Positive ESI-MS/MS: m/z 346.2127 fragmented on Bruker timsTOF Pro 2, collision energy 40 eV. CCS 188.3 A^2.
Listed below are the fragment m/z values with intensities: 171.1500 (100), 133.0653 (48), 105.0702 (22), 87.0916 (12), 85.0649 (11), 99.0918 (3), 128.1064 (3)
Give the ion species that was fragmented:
[M+H]+
Identify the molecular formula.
C19H27N3O3
Annotated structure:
O=C(NC1CCOc2ccccc21)N1CCN(CC2CCCO2)CC1
